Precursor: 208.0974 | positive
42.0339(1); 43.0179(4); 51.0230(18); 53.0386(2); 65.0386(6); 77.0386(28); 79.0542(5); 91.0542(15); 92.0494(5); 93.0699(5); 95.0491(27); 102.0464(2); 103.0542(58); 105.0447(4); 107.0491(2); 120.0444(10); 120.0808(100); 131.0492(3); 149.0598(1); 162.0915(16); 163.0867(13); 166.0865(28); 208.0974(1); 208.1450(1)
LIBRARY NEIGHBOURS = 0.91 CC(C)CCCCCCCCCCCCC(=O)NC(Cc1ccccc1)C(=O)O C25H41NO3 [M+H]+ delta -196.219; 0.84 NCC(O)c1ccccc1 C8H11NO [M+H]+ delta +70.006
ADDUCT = [M+H]+
FORMULA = C11H13NO3
FRAGMENTS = 166.0865 C9H12NO2+; 162.0915 C10H12NO+; 120.0808 C8H10N+; 103.0542 C8H7+; 77.0386 C6H5+
RDBE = 6
CLASS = Amino acids, peptides, and analogues
NP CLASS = Amino acids and Peptides; Small peptides
SMILES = CC(=O)NC(Cc1ccccc1)C(=O)O
NAME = N-Acetyl-L-phenylalanine
INSTRUMENT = Orbitrap ID-X, MSn scans merged into one pseudo-MS2
COLLISION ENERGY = merged NCE 15/20/40/60
